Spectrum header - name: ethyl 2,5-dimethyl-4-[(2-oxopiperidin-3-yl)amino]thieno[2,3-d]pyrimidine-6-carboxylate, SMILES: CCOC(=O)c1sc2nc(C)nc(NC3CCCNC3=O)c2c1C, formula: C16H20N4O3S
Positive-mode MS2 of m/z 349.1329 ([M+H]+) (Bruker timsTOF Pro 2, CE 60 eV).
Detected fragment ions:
70.0654 / 17% [C4H8N+]
106.0530 / 4%
112.0218 / 3%
136.0221 / 4%
137.0175 / 4%
139.0333 / 5%
163.0332 / 15% [C8H7N2S+]
165.0123 / 4%
180.0112 / 3%
180.0594 / 8% [C8H10N3S+]
183.0228 / 12%
207.0228 / 100% [C9H7N2O2S+]
209.0252 / 9%
224.0495 / 82% [C9H10N3O2S+]
226.0460 / 6% [C12H8N3S+]
Collision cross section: 184.2
